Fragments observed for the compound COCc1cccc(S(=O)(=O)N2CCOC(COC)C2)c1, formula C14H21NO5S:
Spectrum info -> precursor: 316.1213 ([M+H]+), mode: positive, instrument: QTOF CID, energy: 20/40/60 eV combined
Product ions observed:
129.0792 [100] [C6H11NO2+] 89.0390 [89] [C7H5+] 252.0692 [67] [C12H14NO3S+] 91.0549 [62] [C7H7+] 228.0696 [61] [C10H14NO3S+] 198.0594 [52] [C9H12NO2S+] 121.0658 [40] [C8H9O+] 98.0609 [30] [C5H8NO+] 155.0171 [23] [C7H7O2S+] 284.0959 [22] [C13H18NO4S+] 254.0850 [19] [C12H16NO3S+] 316.1215 [17] [C14H22NO5S+]
